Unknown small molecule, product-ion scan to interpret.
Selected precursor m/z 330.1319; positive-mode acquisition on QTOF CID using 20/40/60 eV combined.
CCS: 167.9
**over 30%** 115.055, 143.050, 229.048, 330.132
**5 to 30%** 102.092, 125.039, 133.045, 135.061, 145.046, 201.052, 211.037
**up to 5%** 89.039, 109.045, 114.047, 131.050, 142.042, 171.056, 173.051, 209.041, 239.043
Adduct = [M+H]+
Formula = C16H18F3NO3
Smiles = O=C(NCC1CCOC1)C1CC1c1ccccc1OC(F)(F)F
